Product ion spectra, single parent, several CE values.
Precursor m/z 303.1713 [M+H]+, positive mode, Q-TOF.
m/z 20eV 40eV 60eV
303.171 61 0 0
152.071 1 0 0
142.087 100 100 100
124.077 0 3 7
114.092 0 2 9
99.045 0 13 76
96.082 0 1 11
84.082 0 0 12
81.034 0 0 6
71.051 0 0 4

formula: C17H22N2O3
smiles: O=C(O)C1CCCN(CC(=O)N2CCCc3ccccc32)C1
